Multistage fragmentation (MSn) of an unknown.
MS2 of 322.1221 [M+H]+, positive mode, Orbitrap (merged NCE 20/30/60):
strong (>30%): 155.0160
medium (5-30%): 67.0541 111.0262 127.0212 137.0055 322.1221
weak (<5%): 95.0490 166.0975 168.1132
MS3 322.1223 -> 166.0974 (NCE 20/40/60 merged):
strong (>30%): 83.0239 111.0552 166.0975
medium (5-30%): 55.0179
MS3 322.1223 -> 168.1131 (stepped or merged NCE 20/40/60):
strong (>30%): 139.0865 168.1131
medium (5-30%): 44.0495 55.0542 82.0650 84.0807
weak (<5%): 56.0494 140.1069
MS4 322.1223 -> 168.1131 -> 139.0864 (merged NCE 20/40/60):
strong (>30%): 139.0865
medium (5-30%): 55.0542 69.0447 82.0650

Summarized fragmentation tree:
C15H20N3O3S+ -(C7H8O2S)-> C8H12N3O+
C15H20N3O3S+ -(C7H6O2S)-> C8H14N3O+ -(CH3N)-> C7H11N2O+
1. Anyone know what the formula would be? C15H19N3O3S
2. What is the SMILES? C1(c2nc(C)no2)CCCN(Cc2cc(C(=O)O)sc2C)C1
